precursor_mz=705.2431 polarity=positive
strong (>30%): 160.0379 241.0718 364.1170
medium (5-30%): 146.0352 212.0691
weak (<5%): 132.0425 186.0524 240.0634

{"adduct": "[2M+Na]+", "formula": "C19H19NO5", "fragments": "212.0691 C11H11NNaO2+, 160.0379 C7H7NNaO2+, 146.0352 C9H6O2+", "smiles": "C(c1ccco1)N(Cc1ccco1)C(=O)COc1ccc(OC)cc1", "instrument": "Bruker timsTOF Pro 2", "collision_energy": "60 eV", "ccs": "264.0"}
